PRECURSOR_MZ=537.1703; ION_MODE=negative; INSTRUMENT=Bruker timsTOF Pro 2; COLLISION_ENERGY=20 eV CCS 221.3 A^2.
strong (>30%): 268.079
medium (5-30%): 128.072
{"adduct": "[2M-H]-", "neutral_mass": "269.0875", "precursor_ion": "C20H27F6N2O8-", "fragments": "128.072 C6H10NO2-", "formula": "C10H14F3NO4", "rdbe": "3", "groups": "carboxylic acid; amide; piperidine; trifluoromethyl", "smiles": "O=C(O)C1CCCCN1C(=O)COCC(F)(F)F", "name": "(2R)-1-[2-(2,2,2-trifluoroethoxy)acetyl]piperidine-2-carboxylic acid"}
